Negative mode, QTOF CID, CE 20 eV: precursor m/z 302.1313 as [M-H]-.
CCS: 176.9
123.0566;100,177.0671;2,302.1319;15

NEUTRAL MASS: 303.1383
CANDIDATE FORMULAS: C16H18FN3O2 (+0.9 ppm), C10H24Cl2FN5 (-2.3 ppm), C8H22FN5O4S (+3.0 ppm), C14H23FNO3P (-4.6 ppm); 28 CHNOPSFCl formulas within 10 ppm
FORMULA: C16H18FN3O2
RDBE: 9
GROUPS: amide, benzene ring, pyrimidine, aryl fluoride
SMILES: Cc1ccc(NC(=O)CCn2cnc(C)c(C)c2=O)cc1F
